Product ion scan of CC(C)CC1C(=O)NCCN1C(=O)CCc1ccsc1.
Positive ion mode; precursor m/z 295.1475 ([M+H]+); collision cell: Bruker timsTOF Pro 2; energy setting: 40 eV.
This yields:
[86.097,5] [97.011,100] [111.027,16] [112.113,4] [128.107,2]
[129.139,6] [138.038,25] [139.124,3] [157.135,2] [182.064,90]
CCS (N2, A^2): 170.7
